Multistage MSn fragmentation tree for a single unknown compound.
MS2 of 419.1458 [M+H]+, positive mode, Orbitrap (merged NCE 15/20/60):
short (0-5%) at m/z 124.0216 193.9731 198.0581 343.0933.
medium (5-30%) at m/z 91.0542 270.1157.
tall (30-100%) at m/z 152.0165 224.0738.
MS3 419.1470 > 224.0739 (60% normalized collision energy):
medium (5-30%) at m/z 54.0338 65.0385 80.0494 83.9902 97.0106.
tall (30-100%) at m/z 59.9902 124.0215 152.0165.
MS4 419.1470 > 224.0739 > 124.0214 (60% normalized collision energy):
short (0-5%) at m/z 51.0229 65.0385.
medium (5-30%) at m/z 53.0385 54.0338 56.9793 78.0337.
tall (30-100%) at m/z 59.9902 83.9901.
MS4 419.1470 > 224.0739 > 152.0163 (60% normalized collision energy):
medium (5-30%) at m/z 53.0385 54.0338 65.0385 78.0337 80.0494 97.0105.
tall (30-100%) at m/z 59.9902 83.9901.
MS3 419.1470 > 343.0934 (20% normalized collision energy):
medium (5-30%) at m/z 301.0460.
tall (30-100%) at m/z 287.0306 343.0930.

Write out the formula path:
C21H27N2O3S2+ -(C10H13NOS)-> C11H14NO2S+ -(C5H8O2)-> C6H6NS+
C21H27N2O3S2+ -(C10H13NOS)-> C11H14NO2S+ -(C4H8O)-> C7H6NOS+
C21H27N2O3S2+ -(C3H8O2)-> C18H19N2OS2+
{"formula": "C21H26N2O3S2", "smiles": "CCOC(=O)c1c(NC(=S)NCc2ccccc2)sc2c1CC(C)(CC)OC2"}
